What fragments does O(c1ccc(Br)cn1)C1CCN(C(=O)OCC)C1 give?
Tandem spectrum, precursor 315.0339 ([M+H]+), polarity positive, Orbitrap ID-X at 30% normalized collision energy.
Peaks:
STRONG (>30%): 173.955 [C5H5BrNO+] / 142.086 [C7H12NO2+] / 98.096 [C6H12N+] / 70.065 [C4H8N+] | MEDIUM (5-30%): 268.992 [C10H10BrN2O2+] / 225.987 [C9H9BrNO+] / 114.055 [C5H8NO2+] | WEAK (<5%): 315.033 [C12H16BrN2O3+] / 213.986 [C8H9BrNO+] / 96.044 [C5H6NO+]
